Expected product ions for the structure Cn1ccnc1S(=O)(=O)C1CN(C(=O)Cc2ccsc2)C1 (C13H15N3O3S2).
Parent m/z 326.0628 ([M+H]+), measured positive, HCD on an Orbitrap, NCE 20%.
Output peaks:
strong (>30%): 121.076 185.038 [C7H9N2O2S+] 202.064 [C7H12N3O2S+] 262.101 326.062 [C13H16N3O3S2+]
medium (5-30%): 83.060 [C4H7N2+] 97.010 [C5H5S+] 138.102 139.086
weak (<5%): 56.049 [C3H6N+] 81.033 [C5H5O+] 95.060 109.076 125.071 228.044 [C8H10N3O3S+] 244.010 [C9H10NO3S2+]
